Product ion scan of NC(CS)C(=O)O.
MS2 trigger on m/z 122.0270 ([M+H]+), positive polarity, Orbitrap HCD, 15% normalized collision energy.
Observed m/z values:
(58.995 316),
(76.022 999),
(86.990 274),
(105.001 382),
(122.027 196)
